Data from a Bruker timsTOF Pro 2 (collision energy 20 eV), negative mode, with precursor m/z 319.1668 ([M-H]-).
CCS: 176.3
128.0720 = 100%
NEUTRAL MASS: 320.1736
FORMULA: C17H24N2O4
FRAGMENTS: 128.0720 C6H10NO2-
GROUPS: carboxylic acid, methoxy, urea, benzene ring, piperidine
SMILES: COCC(Cc1ccccc1)NC(=O)N1CCCC(C(=O)O)C1
NAME: (3R)-1-[(1-methoxy-3-phenylpropan-2-yl)carbamoyl]piperidine-3-carboxylic acid
